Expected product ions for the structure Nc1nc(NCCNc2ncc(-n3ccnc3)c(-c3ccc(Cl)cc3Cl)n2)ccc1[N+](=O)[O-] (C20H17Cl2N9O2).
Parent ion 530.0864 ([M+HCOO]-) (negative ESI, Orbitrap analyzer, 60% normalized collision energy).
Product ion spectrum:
304.015 = 0.794
268.039 = 0.058
241.028 = 0.062
179.057 = 0.540
153.041 = 1.000
152.046 = 0.061
136.015 = 0.076
133.052 = 0.040 [C6H5N4-]
132.056 = 0.070 [C7H6N3-]
111.020 = 0.160
106.041 = 0.055 [C5H4N3-]
45.993 = 0.042 [NO2-]
